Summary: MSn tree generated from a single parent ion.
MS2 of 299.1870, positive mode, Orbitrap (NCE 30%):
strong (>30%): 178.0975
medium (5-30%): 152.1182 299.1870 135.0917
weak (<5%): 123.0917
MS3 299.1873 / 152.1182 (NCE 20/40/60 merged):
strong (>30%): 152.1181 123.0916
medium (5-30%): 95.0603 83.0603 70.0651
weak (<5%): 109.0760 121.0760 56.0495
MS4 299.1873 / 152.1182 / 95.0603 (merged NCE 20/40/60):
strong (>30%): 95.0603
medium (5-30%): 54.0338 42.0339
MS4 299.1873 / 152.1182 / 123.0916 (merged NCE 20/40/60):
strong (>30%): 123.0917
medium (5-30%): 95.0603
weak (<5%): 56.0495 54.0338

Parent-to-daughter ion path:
C17H23N4O+, minus C9H9NO gives C8H14N3+, minus C3H7N gives C5H7N2+
C17H23N4O+, minus C9H9NO gives C8H14N3+, minus CH3N gives C7H11N2+
1. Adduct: [M+H]+
2. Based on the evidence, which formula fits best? C17H22N4O
3. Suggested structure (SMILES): Cn1ccnc1C1CCN(C(=O)NCCc2ccccc2)C1
